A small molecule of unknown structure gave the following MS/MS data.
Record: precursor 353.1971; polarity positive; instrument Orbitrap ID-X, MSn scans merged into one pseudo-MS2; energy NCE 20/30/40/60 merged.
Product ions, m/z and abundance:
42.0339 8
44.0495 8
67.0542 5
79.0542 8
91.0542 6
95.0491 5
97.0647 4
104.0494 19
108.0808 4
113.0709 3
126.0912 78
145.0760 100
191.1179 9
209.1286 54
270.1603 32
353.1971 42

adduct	[M+H]+
precursor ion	C20H25N4O2+
formula	C20H24N4O2
smiles	Cc1cc(CNC2CC(Cn3ccnc3-c3ccccc3)CC2O)no1
